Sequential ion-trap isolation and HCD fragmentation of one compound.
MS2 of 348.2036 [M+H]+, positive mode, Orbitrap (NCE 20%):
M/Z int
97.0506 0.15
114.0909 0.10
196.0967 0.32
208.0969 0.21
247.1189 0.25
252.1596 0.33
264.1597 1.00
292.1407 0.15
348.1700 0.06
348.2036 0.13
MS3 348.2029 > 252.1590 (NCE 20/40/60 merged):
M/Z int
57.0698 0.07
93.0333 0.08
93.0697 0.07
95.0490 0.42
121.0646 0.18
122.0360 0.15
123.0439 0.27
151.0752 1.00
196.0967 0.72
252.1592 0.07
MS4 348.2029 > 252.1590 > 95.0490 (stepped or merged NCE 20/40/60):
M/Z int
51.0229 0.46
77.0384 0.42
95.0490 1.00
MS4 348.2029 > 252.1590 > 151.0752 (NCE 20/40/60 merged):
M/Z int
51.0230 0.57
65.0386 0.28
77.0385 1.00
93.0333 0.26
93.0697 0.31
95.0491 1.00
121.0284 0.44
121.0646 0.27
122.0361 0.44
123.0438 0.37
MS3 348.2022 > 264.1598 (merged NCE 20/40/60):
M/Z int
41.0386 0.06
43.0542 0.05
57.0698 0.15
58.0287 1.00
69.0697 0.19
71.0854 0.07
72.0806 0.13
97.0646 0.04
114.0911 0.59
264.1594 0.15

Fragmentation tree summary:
C17H26N5O3+ -(C3H4N4)-> C14H22NO3+ -(C8H15NO2)-> C6H7O+
C17H26N5O3+ -(C3H4N4)-> C14H22NO3+ -(C5H11NO)-> C9H11O2+
C17H26N5O3+ -(C2H4N4)-> C15H22NO3+
What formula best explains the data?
C17H25N5O3
Q: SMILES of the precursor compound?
CCOc1cc(CNc2ncn[nH]2)ccc1OCC(=O)NC(C)(C)C
